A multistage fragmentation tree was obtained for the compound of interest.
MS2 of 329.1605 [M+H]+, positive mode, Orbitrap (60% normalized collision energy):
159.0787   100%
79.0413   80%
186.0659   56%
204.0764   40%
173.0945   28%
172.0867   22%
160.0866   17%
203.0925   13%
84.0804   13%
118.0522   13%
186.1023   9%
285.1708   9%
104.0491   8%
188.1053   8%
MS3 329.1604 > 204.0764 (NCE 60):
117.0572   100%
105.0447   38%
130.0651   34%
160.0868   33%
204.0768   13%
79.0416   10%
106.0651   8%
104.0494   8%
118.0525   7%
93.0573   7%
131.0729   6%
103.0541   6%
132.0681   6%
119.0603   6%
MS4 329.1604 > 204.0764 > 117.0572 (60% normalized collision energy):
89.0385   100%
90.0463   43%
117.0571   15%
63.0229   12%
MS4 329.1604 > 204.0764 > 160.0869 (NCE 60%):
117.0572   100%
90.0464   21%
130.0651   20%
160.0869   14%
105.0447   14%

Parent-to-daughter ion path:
C17H21N4O3+ -(C7H11NO)-> C10H10N3O2+ -(C2H3N2O2)-> C8H7N+
C17H21N4O3+ -(C7H11NO)-> C10H10N3O2+ -(CO2)-> C9H10N3+
FORMULA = C17H20N4O3
SMILES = Cn1nc(-c2ccncc2)cc1C(=O)N1CCCCC1CC(=O)O
